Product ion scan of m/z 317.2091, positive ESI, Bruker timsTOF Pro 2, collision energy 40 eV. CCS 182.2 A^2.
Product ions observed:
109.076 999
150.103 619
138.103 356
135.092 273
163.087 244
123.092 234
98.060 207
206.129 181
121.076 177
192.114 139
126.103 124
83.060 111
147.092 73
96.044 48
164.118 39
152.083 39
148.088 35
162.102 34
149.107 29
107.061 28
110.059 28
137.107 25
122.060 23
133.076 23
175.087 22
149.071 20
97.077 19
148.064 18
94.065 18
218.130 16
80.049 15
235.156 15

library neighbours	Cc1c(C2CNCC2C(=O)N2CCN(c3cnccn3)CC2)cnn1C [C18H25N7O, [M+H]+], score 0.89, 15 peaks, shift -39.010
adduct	[M+H]+
neutral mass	316.2012
formula	C16H24N6O
fragments	150.103 C8H12N3+; 138.103 C7H12N3+; 109.076 C6H9N2+
smiles	Cc1cnn(CCNC(=O)C2CNCC2c2cnn(C)c2C)c1
name	(3R,4S)-4-(1,5-dimethyl-1H-pyrazol-4-yl)-N-[2-(4-methyl-1H-pyrazol-1-yl)ethyl]pyrrolidine-3-carboxamide
